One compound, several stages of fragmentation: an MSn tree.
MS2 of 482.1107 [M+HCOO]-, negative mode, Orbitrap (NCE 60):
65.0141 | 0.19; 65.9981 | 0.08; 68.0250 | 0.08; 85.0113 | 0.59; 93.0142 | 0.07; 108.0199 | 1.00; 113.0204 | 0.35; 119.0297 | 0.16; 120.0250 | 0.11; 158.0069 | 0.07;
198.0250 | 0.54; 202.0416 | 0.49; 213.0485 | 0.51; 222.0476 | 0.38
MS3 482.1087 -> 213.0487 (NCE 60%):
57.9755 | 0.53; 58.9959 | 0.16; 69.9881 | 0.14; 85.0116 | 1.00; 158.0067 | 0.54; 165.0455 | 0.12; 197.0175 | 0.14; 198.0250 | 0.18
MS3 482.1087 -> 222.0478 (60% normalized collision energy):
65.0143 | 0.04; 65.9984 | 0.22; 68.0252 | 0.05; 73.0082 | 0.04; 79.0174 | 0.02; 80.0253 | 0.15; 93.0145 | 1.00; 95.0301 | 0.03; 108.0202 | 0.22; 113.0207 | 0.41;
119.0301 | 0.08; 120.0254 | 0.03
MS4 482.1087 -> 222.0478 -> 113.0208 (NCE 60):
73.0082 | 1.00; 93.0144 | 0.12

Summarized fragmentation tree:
C23H18F2N5O3S- -(C11H9F2N3O3)-> C12H9N2S-
1. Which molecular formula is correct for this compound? C22H17F2N5OS
2. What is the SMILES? c1cc(C#N)ccc1-c1csc(C(C)C(O)(Cn2cncn2)c2cc(F)ccc2F)n1
3. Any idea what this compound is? Isavuconazole
